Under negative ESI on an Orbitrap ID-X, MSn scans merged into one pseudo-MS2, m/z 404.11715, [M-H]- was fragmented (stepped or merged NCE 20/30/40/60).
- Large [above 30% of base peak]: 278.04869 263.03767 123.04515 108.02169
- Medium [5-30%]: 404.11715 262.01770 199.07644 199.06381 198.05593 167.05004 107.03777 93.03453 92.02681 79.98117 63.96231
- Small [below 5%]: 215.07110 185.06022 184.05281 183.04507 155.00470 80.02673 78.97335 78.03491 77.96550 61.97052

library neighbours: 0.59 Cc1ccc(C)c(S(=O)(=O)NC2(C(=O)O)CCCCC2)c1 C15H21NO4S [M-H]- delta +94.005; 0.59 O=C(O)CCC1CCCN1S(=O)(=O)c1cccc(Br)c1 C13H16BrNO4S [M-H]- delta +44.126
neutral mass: 405.1246
candidate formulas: C20H23NO6S (-0.4 ppm), C11H25FN5O6PS (-0.7 ppm), C12H18F2N9O3P (+1.5 ppm), C12H22ClF6N3O3 (-2.4 ppm); 76 CHNOPSFCl formulas within 5 ppm
formula: C20H23NO6S
fragments: 278.04869 C13H12NO4S-, 263.03767 C13H11O4S-, 262.01770 C12H8NO4S-, 199.07644 C13H11O2-, 123.04515 C7H7O2-, 108.02169 C6H4O2-, 107.03777 C6H5NO-, 93.03453 C6H5O-
smiles: COc1ccccc1Oc1ccc(S(=O)(=O)NC2(C(=O)O)CCCCC2)cc1
